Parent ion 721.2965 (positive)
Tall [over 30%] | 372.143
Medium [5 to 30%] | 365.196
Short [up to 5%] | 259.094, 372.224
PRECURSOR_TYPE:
[2M+Na]+
What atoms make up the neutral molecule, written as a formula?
C18H23NO6
Best-matching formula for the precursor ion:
C36H46N2NaO12+
Peak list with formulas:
372.143 C18H23NNaO6+
Molecular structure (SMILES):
COc1cc(C(=O)N2CCOCC2C(=O)O)ccc1OC1CCCC1
Which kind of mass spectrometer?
Bruker timsTOF Pro 2
CE:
40 eV
Collision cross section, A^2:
272.0
